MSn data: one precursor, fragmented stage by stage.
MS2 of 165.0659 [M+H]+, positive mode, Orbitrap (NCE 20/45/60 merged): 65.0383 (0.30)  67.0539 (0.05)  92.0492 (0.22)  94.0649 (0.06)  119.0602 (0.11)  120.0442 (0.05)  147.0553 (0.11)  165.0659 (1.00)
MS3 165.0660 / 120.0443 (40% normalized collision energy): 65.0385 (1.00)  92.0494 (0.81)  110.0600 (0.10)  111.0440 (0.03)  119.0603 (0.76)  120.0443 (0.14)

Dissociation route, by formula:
C8H9N2O2+, minus CH3NO gives C7H6NO+
1. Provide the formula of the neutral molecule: C8H8N2O2
2. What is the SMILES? O=C(O)c1cncnc1C1CC1
